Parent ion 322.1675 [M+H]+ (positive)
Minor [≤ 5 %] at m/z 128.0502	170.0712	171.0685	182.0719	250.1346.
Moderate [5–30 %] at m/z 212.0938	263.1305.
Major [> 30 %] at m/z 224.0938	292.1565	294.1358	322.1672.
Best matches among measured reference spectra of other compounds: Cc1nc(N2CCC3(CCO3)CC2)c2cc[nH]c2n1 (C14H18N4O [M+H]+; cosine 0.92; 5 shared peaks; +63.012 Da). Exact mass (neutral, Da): 321.1590. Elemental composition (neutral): C18H19N5O. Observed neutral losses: C2H4 (ethylene) to 294.1358; CH2O (formaldehyde) to 292.1565. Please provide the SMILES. c1ccc(-c2cc(N3CCC4(CCO4)CC3)n3ncnc3n2)cc1. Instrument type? Bruker timsTOF Pro 2. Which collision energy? 40 eV.
